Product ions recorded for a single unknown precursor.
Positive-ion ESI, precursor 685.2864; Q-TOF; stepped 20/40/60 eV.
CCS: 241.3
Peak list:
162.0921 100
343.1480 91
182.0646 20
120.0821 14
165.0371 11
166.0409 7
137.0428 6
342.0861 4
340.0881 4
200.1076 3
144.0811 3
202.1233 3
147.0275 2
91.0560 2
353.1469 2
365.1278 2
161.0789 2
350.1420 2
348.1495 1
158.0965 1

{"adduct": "[2M+H]+", "formula": "C19H22N2O2S", "smiles": "CC(=O)Nc1cccc(C(C)NC(=O)C2CC2c2ccc(C)s2)c1"}
